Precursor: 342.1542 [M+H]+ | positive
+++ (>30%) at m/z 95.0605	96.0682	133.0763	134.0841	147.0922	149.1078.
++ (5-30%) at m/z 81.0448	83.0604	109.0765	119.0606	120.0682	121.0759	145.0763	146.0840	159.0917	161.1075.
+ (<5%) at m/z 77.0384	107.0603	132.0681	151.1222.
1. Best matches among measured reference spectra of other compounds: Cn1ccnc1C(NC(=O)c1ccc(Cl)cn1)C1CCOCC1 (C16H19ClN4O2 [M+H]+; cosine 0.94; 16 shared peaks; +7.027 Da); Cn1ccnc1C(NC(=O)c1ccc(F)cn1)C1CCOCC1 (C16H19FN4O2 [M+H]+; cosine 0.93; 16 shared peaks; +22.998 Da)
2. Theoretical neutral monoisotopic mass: 341.1463
3. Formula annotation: C15H18F3N5O
4. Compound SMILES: Cn1ccnc1C(Nc1nccc(C(F)(F)F)n1)C1CCOCC1
5. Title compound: N-[(1-methyl-1H-imidazol-2-yl)(oxan-4-yl)methyl]-4-(trifluoromethyl)pyrimidin-2-amine
6. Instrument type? Bruker timsTOF Pro 2
7. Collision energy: 60 eV
8. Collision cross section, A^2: 170.6
